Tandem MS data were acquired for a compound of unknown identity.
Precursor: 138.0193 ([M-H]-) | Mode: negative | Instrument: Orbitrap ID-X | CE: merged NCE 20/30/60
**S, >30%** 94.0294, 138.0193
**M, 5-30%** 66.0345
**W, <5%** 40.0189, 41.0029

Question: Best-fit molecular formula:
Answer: C6H5NO3
Question: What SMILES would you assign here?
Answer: c1ccnc(C(=O)O)c1O
Question: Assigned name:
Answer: 3-HYDROXYPICOLINIC ACID
